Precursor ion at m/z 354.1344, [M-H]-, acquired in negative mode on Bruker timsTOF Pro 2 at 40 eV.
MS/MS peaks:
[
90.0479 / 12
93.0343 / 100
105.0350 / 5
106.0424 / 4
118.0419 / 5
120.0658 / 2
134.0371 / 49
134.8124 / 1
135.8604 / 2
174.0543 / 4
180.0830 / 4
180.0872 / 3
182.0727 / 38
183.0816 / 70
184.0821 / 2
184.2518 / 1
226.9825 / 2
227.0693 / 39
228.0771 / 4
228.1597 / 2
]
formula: C20H21NO5
groups: carboxylic acid, amide, benzene ring, morpholine
smiles: O=C(O)CC1CN(C(=O)c2ccc(COc3ccccc3)cc2)CCO1
